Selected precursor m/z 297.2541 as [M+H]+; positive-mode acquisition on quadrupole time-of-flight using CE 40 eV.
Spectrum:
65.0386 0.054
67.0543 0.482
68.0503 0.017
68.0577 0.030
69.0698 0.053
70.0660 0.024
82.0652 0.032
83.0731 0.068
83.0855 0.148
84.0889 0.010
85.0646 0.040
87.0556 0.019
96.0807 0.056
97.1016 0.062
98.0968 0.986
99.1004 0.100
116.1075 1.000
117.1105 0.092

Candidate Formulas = C17H32N2O2 (+1.5 ppm), C10H29FN8O (+6.7 ppm), C15H31F3N2 (+9.8 ppm)
Formula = C17H32N2O2
Smiles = CC(CCC1CCCCC1)NC(=O)N(C)CC1CC(O)C1
Name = 1-(4-cyclohexylbutan-2-yl)-3-[(3-hydroxycyclobutyl)methyl]-3-methylurea
